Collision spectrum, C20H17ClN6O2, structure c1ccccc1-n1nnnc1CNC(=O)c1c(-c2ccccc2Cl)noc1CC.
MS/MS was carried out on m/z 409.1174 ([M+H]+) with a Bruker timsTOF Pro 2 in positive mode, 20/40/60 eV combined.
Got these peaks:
mz | 111.0007 | 123.0007 | 150.0113 | 178.0062 | 234.0321 | 409.1178
height | 0.03 | 0.03 | 0.15 | 1.00 | 0.49 | 0.09
assignment | C6H4Cl+ | - | C8H5ClN+ | C9H5ClNO+ | C12H9ClNO2+ | C20H18ClN6O2+
CCS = 191.1
